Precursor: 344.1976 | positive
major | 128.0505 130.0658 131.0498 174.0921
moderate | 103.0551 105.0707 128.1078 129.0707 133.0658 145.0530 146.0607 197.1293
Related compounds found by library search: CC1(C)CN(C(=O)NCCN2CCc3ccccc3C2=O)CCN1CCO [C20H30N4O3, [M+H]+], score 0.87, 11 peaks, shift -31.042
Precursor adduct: [M+H]+
Possible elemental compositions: C19H25N3O3 (+2.1 ppm), C14H26ClN7O (+4.6 ppm), C11H30ClN7OS (-5.2 ppm), C14H31FNO5P (-6.0 ppm), C14H31F2N3S2 (-7.1 ppm); 40 CHNOPSFCl formulas within 10 ppm
Which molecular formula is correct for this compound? C19H25N3O3
MS2 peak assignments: 174.0921 C11H12NO+; 146.0607 C9H8NO+; 131.0498 C9H7O+; 130.0658 C9H8N+; 128.1078 C7H14NO+; 128.0505 C9H6N+; 105.0707 C8H9+; 103.0551 C8H7+
Name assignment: N-[2-(1-oxo-1,2,3,4-tetrahydroisoquinolin-2-yl)ethyl]-2-oxa-7-azaspiro[4.4]nonane-7-carboxamide
Assigned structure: O=C(NCCN1CCc2ccccc2C1=O)N1CCC2(CCOC2)C1
Instrument: Bruker timsTOF Pro 2
Which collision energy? 60 eV
Collision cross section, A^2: 188.1
